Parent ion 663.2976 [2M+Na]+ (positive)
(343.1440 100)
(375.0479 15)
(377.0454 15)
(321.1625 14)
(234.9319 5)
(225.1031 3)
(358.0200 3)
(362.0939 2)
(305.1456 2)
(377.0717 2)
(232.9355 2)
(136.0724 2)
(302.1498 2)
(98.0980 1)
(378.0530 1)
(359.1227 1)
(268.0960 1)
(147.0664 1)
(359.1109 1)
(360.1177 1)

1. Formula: C17H21FN2O3
2. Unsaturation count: 8
3. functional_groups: alcohol; urea; benzene ring; aryl fluoride
4. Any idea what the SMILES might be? O=C(NC1C=CC(CO)C1)NC1CCCOc2c(F)cccc21
5. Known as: 1-(9-fluoro-2,3,4,5-tetrahydro-1-benzoxepin-5-yl)-3-[(1S,4R)-4-(hydroxymethyl)cyclopent-2-en-1-yl]urea
6. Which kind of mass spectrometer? Bruker timsTOF Pro 2
7. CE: stepped 20/40/60 eV
8. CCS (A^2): 237.5
